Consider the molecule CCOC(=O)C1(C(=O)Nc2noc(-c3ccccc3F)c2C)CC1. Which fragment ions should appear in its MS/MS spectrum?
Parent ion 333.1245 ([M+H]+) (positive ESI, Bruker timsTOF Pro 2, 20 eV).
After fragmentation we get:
high [above 30% of base peak]:
141.055; 287.084; 333.126
mid [5-30%]:
113.024; 219.057
low [below 5%]:
95.014
